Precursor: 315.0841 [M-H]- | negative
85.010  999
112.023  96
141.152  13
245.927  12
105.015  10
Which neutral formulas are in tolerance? C13H20N2O3S2 (-0.5 ppm), C10H21O9P (-3.0 ppm), C10H21FN2O4S2 (-4.1 ppm), C8H18ClFN6O2S (+9.3 ppm); 65 CHNOPSFCl formulas within 10 ppm. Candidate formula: C13H20N2O3S2. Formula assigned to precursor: C13H19N2O3S2-. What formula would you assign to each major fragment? 112.023 C5H6NS-; 85.010 C4H5S-. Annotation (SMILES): CCc1ncsc1C(=O)NC1CCC(S(C)(=O)=O)CC1. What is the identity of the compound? 4-ethyl-N-(4-methanesulfonylcyclohexyl)-1,3-thiazole-5-carboxamide. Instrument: Bruker timsTOF Pro 2. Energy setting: 60 eV. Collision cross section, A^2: 191.0.
